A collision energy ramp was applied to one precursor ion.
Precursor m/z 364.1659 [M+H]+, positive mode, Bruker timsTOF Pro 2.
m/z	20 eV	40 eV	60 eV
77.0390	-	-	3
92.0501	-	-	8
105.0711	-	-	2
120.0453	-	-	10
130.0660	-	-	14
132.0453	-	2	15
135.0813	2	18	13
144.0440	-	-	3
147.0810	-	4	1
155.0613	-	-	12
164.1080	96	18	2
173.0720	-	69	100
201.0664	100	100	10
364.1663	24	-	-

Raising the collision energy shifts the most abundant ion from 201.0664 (C11H9N2O2+) to 173.0720 (C10H9N2O+).
Fragments: 201.0664 C11H9N2O2+, 173.0720 C10H9N2O+, 164.1080 C10H14NO+, 155.0613 C10H7N2+, 135.0813 C9H11O+, 132.0453 C8H6NO+, 130.0660 C9H8N+
Formula: C21H21N3O3
Smiles: COc1ccc2c(c1)CN(C(=O)CCc1nc3ccccc3c(=O)[nH]1)CC2
